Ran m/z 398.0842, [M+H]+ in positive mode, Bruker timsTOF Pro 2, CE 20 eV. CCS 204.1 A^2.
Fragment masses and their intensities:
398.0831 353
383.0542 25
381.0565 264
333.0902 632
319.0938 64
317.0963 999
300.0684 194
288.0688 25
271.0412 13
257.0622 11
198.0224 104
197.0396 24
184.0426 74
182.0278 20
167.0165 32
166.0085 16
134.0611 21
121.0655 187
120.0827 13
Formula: C16H19N3O5S2
Smiles: c1c(CNC(=O)c2ccc(S(N)(=O)=O)c(C)c2)ccc(S(N)(=O)=O)c1C
Name: 3-methyl-N-[(3-methyl-4-sulfamoylphenyl)methyl]-4-sulfamoylbenzamide
